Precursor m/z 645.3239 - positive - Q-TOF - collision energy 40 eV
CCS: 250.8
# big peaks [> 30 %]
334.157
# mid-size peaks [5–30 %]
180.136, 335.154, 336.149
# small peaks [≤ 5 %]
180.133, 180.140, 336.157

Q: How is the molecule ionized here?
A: [2M+Na]+
Q: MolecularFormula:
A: C15H25N3O2S
Q: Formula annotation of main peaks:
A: 180.136 C9H19NNaO+
Q: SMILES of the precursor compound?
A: CN(CC1(O)CCCCCC1)C(=O)NCCc1nccs1
